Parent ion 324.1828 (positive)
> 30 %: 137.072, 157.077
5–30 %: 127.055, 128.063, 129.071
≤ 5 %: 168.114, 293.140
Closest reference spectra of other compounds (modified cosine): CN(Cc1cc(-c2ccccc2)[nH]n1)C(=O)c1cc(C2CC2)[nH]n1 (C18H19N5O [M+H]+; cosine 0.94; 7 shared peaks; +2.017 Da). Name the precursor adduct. [M+H]+. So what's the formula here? C18H21N5O. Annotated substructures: amide; benzene ring; pyrazole. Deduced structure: CCc1cc(C(=O)N(C)Cc2cc(-c3ccccc3)[nH]n2)nn1C. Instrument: Bruker timsTOF Pro 2. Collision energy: 40 eV. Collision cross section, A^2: 184.3.
